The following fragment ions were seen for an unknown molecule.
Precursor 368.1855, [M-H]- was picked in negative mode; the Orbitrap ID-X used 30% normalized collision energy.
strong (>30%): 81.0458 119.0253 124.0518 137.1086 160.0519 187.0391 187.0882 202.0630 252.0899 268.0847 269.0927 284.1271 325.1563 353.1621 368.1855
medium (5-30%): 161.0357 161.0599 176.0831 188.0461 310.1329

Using [M-H]-, the arithmetic 368.1855 + 1.0073 gives 369.1928 Da for M.
A 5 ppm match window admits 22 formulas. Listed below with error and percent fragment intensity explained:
C16H28N5O3P -0.5 ppm, 74%
C15H24FN7O3 +0.8 ppm, 77%
C18H23N7O2 +3.9 ppm, 100%
Formula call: C18H23N7O2 | +3.9 ppm | RDBE 11
Given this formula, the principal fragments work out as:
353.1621 C17H19N7O2-, loss of a methyl radical (CH3)
160.0519 C8H6N3O-, loss of C10H16N4O
137.1086 C8H13N2-, loss of C10H9N5O2
124.0518 C5H6N3O-, loss of C13H16N4O
81.0458 C4H5N2-, loss of C14H17N5O2
Result: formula C18H23N7O2, SMILES COc1ccc(NC(=O)c2cnn(C(C)(C)C)c2C)cc1-n1nnnc1C
